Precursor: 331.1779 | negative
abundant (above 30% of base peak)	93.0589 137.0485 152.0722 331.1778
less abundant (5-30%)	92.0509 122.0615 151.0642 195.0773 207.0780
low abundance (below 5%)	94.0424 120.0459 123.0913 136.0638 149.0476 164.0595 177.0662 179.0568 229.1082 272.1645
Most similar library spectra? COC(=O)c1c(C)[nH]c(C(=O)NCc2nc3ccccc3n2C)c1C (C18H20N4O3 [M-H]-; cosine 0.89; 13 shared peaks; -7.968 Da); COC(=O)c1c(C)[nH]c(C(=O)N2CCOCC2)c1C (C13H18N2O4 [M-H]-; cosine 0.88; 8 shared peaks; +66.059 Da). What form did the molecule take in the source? [M-H]-. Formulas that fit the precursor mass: C17H24N4O3 (+1.0 ppm), C14H28ClF3N2O (+2.9 ppm), C15H21FN8 (-6.5 ppm), C17H24F4N2 (-7.2 ppm); 26 CHNOPSFCl formulas within 10 ppm. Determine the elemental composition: C17H24N4O3. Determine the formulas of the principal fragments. 152.0722 C8H10NO2-; 93.0589 C6H7N-; 92.0509 C6H6N-. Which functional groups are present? ester; amide; methoxy; imidazole. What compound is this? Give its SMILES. COC(=O)c1c(C)[nH]c(C(=O)NCc2nccn2CC(C)C)c1C. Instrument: Bruker timsTOF Pro 2. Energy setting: 40 eV. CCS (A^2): 181.4.
